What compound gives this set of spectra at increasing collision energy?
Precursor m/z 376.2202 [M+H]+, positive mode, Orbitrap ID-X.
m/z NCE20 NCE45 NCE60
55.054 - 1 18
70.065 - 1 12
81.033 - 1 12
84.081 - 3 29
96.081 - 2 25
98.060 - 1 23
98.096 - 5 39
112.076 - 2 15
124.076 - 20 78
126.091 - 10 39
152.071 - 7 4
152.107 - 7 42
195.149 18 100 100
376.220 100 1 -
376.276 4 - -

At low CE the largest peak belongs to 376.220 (C18H29F3N3O2+); by high CE, 195.149 (C11H19N2O+) is largest.
- What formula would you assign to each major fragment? 195.149 C11H19N2O+, 152.107 C9H14NO+, 126.091 C7H12NO+, 124.076 C7H10NO+, 112.076 C6H10NO+, 98.096 C6H12N+, 98.060 C5H8NO+, 96.081 C6H10N+
- Formula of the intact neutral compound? C18H28F3N3O2
- Top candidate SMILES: O=C(NCC1CC1)C1CCCN(CC(=O)N2CCCC(C(F)(F)F)C2)C1
